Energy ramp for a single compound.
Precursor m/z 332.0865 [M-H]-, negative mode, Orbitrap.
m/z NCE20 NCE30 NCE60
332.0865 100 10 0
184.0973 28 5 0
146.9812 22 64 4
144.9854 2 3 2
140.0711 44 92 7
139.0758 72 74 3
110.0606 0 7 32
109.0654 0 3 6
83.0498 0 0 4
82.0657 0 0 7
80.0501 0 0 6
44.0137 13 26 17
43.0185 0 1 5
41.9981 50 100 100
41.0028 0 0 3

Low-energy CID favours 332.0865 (C15H17ClF2NO3-), whereas high-energy CID favours 41.9981 (CNO-).
- Fragment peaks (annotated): 184.0973 C9H14NO3-, 146.9812 C6H2ClF2-, 140.0711 C7H10NO2-, 139.0758 C8H11O2-, 110.0606 C6H8NO-, 44.0137 CH2NO-, 41.9981 CNO-
- Elemental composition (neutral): C15H18ClF2NO3
- Structural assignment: O=C(NC(CCO)C1CCOCC1)c1cc(F)c(F)cc1Cl
